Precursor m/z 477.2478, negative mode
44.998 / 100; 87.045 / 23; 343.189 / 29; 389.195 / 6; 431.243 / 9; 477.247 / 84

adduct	[M+HCOO]-
candidate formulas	C18H39ClF2N4OS (-1.2 ppm), C25H36O6 (-3.7 ppm), C18H36ClF3N4O2 (+4.0 ppm); 44 CHNOPSFCl formulas within 5 ppm
formula	C25H36O6
precursor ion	C26H37O8-
fragments	343.189 C21H27O4-, 87.045 C4H7O2-, 44.998 CHO2-
class	Lipids and lipid-like molecules > Steroids and steroid derivatives > Hydroxysteroids
smiles	C1=C2CCC3C(C(O)CC4(C)C3CCC4(OC(=O)CCC)C(=O)CO)C2(C)CCC1=O
name	hydrocortisone butyrate
instrument	Orbitrap ID-X
collision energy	NCE 15/20/60 merged
